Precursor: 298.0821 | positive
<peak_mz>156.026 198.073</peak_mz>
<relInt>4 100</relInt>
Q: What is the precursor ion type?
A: [M+H]+
Q: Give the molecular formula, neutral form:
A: C13H13F2N3OS
Q: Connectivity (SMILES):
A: C(C)CNc1c(F)cc(C(=O)Nc2nccs2)cc1F
Q: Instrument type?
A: Orbitrap ID-X
Q: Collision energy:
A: 30% (normalized)
